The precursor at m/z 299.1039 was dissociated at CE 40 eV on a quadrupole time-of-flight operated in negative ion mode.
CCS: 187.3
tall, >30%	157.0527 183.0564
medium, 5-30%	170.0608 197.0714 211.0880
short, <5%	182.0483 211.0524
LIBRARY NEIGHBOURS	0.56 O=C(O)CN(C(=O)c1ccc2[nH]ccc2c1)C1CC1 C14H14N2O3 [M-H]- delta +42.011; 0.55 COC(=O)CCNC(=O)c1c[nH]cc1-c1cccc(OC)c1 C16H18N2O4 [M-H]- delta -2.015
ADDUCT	[M-H]-
CANDIDATE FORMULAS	C16H16N2O4 (+0.6 ppm), C8H20N4O6S (+2.7 ppm), C9H13F5N6 (-3.4 ppm); 43 CHNOPSFCl formulas within 10 ppm
FORMULA	C16H16N2O4
SMILES	COc1ccc2nc(C(=O)N(CC(=O)O)C3CC3)ccc2c1
